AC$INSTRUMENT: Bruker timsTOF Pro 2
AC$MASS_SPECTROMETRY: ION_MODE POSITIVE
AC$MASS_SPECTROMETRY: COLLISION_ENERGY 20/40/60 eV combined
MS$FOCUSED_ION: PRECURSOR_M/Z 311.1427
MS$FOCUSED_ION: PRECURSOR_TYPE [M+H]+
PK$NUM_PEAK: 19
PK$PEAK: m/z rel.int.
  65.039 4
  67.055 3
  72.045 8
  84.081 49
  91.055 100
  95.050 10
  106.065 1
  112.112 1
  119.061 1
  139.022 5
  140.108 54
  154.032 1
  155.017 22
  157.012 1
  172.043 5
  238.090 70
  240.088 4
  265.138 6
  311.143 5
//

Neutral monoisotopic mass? 310.1351. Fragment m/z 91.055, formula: C7H7+. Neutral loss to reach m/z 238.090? C3H7NO. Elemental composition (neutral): C15H22N2O3S. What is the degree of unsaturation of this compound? 6. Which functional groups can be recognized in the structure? amide; sulfonamide; benzene ring. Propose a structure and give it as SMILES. CCNC(=O)C1(NS(=O)(=O)c2ccc(C)cc2)CCCC1.
